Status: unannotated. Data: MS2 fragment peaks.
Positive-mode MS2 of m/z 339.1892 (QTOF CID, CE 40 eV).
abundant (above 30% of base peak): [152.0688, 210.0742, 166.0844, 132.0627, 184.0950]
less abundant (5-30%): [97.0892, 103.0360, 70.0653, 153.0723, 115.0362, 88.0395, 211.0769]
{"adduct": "[M+H]+", "neutral_mass": "338.1817", "formula": "C15H25F3N2O3", "rdbe": "3", "smiles": "COC1(C(F)(F)F)CCN(C(=O)NCCC2CCOCC2)CC1"}
